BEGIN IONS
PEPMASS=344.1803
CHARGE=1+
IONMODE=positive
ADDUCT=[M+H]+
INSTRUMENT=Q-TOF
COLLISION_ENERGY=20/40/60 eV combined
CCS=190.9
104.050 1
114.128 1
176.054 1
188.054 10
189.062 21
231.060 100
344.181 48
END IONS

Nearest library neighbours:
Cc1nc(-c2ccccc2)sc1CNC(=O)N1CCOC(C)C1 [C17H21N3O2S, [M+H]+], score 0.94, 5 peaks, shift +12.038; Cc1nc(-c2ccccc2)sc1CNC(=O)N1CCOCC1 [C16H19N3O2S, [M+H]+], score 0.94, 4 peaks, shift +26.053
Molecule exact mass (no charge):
343.1718
Which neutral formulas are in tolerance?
C19H25N3OS (+3.5 ppm), C14H31FNO3PS (-4.7 ppm), C13H28Cl2FN5 (+7.1 ppm), C16H21N7O2 (-7.7 ppm), C12H22FN9S (+8.0 ppm); 43 CHNOPSFCl formulas within 10 ppm
Write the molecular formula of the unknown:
C19H25N3OS
Structure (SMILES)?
Cc1nc(-c2ccccc2)sc1CNC(=O)N(C)C1CCCCC1
